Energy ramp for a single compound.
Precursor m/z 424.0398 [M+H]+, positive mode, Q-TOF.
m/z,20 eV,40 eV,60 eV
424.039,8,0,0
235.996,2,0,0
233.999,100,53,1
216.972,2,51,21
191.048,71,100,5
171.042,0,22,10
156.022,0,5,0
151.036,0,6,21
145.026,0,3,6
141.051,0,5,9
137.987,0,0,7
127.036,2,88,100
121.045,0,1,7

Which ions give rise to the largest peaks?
233.999 C8H9ClNO3S+, 216.972 C8H6ClO3S+, 191.048 C9H7F4+, 171.042 C9H6F3+, 151.036 C9H5F2+
Top-ranked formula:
C17H14ClF4NO3S
So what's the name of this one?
2-chloro-5-methanesulfonyl-N-[1,1,1-trifluoro-2-(4-fluorophenyl)propan-2-yl]benzamide
What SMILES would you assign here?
CC(NC(=O)c1cc(S(C)(=O)=O)ccc1Cl)(c1ccc(F)cc1)C(F)(F)F
